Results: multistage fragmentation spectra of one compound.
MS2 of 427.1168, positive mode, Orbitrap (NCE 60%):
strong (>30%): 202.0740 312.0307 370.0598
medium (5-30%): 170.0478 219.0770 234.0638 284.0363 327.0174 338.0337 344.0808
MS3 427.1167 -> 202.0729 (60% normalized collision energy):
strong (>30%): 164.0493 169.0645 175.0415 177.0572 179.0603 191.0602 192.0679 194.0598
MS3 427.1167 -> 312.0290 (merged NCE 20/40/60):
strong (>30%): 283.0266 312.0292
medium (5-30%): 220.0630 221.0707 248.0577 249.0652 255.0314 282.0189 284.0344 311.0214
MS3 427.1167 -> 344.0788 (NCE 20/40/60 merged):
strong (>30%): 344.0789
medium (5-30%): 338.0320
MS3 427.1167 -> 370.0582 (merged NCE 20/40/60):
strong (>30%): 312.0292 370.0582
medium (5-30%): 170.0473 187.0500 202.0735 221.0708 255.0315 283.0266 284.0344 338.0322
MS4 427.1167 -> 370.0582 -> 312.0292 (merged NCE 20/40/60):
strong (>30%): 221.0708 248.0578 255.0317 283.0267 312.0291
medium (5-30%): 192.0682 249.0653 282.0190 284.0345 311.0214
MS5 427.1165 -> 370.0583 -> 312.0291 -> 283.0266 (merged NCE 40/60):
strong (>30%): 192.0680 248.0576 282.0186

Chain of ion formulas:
C21H20ClN4O4+ -(C4H5NO)-> C17H15ClN3O3+
C21H20ClN4O4+ -(C3H7N)-> C18H13ClN3O4+ -(C2H4NO)-> C16H9ClN2O3+ -(CHO)-> C15H8ClN2O2+
adduct	[M+H]+
formula	C21H19ClN4O4
class	Quinoline carboxamides
smiles	COc1cc2nccc(Oc3ccc(NC(=O)NC4CC4)c(Cl)c3)c2cc1C(N)=O
name	Lenvatinib
